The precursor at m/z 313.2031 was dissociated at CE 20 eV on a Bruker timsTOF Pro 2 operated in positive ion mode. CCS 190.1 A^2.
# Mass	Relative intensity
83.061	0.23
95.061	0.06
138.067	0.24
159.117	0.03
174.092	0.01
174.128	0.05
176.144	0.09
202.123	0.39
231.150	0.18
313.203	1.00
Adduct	[M+H]+
Formula	C18H24N4O
Smiles	Cc1ccccc1C1CCN(C(=O)NCc2cnn(C)c2)CC1
